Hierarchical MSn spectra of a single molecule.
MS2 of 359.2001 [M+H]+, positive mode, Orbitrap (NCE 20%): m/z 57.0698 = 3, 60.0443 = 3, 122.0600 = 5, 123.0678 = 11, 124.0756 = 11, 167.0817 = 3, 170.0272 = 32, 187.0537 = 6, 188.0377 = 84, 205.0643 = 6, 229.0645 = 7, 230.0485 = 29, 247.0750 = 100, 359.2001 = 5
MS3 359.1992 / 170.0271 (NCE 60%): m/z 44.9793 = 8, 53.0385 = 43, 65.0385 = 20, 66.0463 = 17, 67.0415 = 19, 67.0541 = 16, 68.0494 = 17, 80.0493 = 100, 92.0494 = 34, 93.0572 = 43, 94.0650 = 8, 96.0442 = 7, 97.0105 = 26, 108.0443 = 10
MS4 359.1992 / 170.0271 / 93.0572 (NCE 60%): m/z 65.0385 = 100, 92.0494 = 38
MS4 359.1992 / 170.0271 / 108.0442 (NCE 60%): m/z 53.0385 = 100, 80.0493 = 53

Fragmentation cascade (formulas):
C17H31N2O4S+, minus C10H23NO2 gives C7H8NO2S+, minus CHO2S gives C6H7N+
C17H31N2O4S+, minus C10H23NO2 gives C7H8NO2S+, minus CH2OS gives C6H6NO+
Top-ranked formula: C17H30N2O4S
SMILES: CC(=O)N1CC2(C1)C(C(=O)NC(C)(C)CC(C)(C)C)CCS2(=O)=O
What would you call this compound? 2-acetyl-5,5-dioxo-N-(2,4,4-trimethylpentan-2-yl)-5lambda6-thia-2-azaspiro[3.4]octane-8-carboxamide
